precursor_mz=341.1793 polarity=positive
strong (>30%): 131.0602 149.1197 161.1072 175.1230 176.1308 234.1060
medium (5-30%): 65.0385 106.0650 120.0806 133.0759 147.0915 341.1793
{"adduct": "[M+H]+", "candidate_formulas": "C19H24N4S (-0.4 ppm), C11H28N6O2S2 (+1.5 ppm), C16H22F2N4O2 (+2.8 ppm), C21H25ClN2 (+4.1 ppm), C16H31ClFO2P (-4.1 ppm); 20 CHNOPSFCl formulas within 5 ppm", "formula": "C19H24N4S", "fragments": "234.1060 C12H16N3S+, 176.1308 C11H16N2+, 175.1230 C11H15N2+, 161.1072 C10H13N2+, 149.1197 C10H15N+", "smiles": "c1cc(N(CC)CC)ccc1C=NNC(=S)Nc1cccc(C)c1", "instrument": "Orbitrap ID-X, MSn scans merged into one pseudo-MS2", "collision_energy": "merged NCE 20/30/40/60"}
